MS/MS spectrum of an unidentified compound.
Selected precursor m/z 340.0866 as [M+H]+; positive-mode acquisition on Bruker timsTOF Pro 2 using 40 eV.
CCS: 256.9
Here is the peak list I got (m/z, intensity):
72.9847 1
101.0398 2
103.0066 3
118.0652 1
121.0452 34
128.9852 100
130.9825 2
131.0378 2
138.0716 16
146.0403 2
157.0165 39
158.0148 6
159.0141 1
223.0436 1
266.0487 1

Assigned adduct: [M+H]+. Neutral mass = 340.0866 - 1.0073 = 339.0793 Da.
The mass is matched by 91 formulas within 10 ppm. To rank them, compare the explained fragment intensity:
C15H15ClFN3O3 +2.1 ppm, 99%
C13H14FN5O3S -2.4 ppm, 99%
C14H15FN3O4P +2.7 ppm, 99%
C13H11F2N5O4 +4.2 ppm, 98%
The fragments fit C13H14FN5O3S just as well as C15H15ClFN3O3, but the true formula is C15H15ClFN3O3 (+2.1 ppm, RDBE 9).
Key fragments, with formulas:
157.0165 C6H6ClN2O+, loss of C9H10FNO2
138.0716 C8H9FN+, loss of C7H7ClN2O3
128.9852 C4H2ClN2O+, loss of C11H14FNO2
121.0452 C8H6F+, loss of C7H10ClN3O3
103.0066 C3H4ClN2+, loss of C12H12FNO3
Proposed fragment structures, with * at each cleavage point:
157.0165 *C(=O)c1c(Cl)cnn1CC
138.0716 *NCC(*)c1ccc(F)cc1
128.9852 *C(=O)c1c(Cl)cnn1*
121.0452 *CC(*)c1ccc(F)cc1
Identified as CCn1ncc(Cl)c1C(=O)NCC(C(=O)O)c1ccc(F)cc1 (molecular formula C15H15ClFN3O3).
